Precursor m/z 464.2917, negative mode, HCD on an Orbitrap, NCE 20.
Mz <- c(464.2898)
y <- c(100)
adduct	[M-H]-
neutral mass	465.2991
candidate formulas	C28H39N3O3 (-0.4 ppm), C22H45Cl2N5O (-2.5 ppm), C22H44ClN3O5 (+4.4 ppm); 31 CHNOPSFCl formulas within 5 ppm
formula	C28H39N3O3
precursor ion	C28H38N3O3-
